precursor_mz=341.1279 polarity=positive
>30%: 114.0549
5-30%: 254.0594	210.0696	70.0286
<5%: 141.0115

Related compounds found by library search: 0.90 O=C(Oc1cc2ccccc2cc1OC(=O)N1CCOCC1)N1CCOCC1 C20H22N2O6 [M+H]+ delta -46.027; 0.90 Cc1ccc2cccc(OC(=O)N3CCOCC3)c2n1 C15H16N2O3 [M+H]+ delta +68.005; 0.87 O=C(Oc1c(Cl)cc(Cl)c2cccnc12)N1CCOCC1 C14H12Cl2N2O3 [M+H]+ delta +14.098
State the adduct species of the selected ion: [M+H]+
What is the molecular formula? C14H20N4O4S
Product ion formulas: 210.0696 C9H12N3OS+, 114.0549 C5H8NO2+, 70.0286 C3H4NO+
Sum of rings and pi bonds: 7
What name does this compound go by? N-(5-methyl-1,3-thiazol-2-yl)-N-(morpholine-4-carbonyl)morpholine-4-carboxamide
Can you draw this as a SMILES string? Cc1cnc(N(C(=O)N2CCOCC2)C(=O)N2CCOCC2)s1
Which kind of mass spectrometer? Orbitrap ID-X
Energy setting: 30% (normalized)
